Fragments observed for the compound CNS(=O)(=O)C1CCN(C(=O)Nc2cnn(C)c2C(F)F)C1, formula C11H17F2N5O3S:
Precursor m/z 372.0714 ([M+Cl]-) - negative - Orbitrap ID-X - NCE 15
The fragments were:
139.0411 38
163.0549 948 C5H11N2O2S-
199.0316 178
232.1201 78
316.0889 47 C11H15FN5O3S-
336.0948 999 C11H16F2N5O3S-
372.0709 270
